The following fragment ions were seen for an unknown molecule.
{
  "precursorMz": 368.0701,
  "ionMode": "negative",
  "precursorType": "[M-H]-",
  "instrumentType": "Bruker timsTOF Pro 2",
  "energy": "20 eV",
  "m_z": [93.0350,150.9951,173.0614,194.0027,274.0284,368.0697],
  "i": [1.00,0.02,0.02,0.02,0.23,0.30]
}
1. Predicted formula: C20H16ClNO4
2. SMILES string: O=C(NC1COc2c(Cl)cccc21)c1occc1COc1ccccc1
3. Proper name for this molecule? N-(7-chloro-2,3-dihydro-1-benzofuran-3-yl)-3-(phenoxymethyl)furan-2-carboxamide
